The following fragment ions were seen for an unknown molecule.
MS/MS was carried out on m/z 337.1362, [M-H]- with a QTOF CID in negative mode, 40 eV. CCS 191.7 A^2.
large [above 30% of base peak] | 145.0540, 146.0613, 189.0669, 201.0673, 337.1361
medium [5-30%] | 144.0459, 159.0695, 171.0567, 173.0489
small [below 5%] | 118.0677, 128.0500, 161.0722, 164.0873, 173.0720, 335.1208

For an [M-H]- ion, the uncharged species has mass 337.1362 + 1.0073 = 338.1435 Da.
Mass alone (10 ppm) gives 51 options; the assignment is C20H19FN2O2, error +1.2 ppm, RDBE 12.
My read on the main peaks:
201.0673 C11H9N2O2-, loss of C9H9F
189.0669 C10H9N2O2-, loss of C10H9F
173.0489 C10H7NO2-, loss of C10H11FN
171.0567 C10H7N2O-, loss of C10H11FO
159.0695 C10H9NO-, loss of C10H9FNO
146.0613 C9H8NO-, loss of C11H10FNO
144.0459 C9H6NO-, loss of C11H12FNO
The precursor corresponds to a C20H19FN2O2 species with structure C(=O)(NCC1(c2ccc(F)cc2)CC1)c1ccc2c(c1)CCC(=O)N2.
